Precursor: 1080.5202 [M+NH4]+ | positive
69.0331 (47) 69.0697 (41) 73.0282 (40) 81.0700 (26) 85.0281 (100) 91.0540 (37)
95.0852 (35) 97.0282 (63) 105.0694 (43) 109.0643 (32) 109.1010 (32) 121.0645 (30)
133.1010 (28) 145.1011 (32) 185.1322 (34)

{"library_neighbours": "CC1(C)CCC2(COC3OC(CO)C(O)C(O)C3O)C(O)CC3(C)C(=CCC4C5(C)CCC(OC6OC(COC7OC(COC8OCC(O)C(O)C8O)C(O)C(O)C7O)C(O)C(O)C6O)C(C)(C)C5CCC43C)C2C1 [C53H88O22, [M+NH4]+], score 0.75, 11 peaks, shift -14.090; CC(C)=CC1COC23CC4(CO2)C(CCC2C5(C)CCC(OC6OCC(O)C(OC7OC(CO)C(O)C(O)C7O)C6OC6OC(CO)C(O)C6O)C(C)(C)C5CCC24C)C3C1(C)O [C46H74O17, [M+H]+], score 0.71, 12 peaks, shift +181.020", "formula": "C50H78O24", "class": "Lipids and lipid-like molecules > Steroids and steroid derivatives > Steroidal glycosides", "np_class": "Terpenoids / Steroids / Spirostane steroids", "groups": "ketone, alcohol, glycoside, steroid-type tetracycle", "smiles": "OCC1OC(OC2CC3CCC4C(=CC(=O)C5(C)C4CC4OC6(CCC(C)CO6)C(C)C45)C3(C)CC2O)C(O)C(O)C1OC1OC(CO)C(O)C(OC2OCC(O)C(O)C2O)C1OC1OC(CO)C(O)C(O)C1O", "instrument": "Orbitrap ID-X", "collision_energy": "60% (normalized)"}
